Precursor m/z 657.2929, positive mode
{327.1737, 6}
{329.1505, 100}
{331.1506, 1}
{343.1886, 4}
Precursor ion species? [2M+H]+. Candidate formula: C18H20N2O4. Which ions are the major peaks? 329.1505 C18H21N2O4+. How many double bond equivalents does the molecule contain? 10. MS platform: Bruker timsTOF Pro 2. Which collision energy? 20 eV. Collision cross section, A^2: 240.5.
